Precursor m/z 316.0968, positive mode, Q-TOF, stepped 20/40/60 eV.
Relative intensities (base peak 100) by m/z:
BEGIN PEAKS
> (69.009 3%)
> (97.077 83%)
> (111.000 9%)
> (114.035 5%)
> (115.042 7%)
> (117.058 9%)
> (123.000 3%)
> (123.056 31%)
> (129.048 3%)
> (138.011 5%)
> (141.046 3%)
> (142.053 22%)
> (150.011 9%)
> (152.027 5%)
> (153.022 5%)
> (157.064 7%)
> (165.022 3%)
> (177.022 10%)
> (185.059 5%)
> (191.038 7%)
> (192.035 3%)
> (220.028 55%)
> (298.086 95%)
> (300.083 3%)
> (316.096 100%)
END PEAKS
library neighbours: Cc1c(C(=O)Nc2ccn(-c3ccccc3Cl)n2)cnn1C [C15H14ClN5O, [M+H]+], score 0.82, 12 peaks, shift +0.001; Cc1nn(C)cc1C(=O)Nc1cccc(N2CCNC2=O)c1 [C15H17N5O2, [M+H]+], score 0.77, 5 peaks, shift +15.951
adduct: [M+H]+
formula: C15H14ClN5O
neutral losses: H2O (water) to 298.086
rdbe: 11
smiles: Cc1cc(C(=O)Nc2ccn(-c3ccccc3Cl)n2)n(C)n1
